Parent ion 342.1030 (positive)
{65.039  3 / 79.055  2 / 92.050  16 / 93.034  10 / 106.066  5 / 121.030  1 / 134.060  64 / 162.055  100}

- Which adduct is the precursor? [M+H]+
- Give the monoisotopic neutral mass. 341.0946
- Which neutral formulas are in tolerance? C13H13F6N3O (-1.6 ppm), C8H19F3N3O6P (-1.9 ppm), C16H15N5O2S (+3.2 ppm); 79 CHNOPSFCl formulas within 10 ppm
- Empirical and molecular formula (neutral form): C16H15N5O2S
- Output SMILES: CC(=O)Nc1cccc(C(=O)Nc2nnc(-c3sccc3C)[nH]2)c1
- Instrument: Bruker timsTOF Pro 2
- CE: 40 eV
- Collision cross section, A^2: 180.4
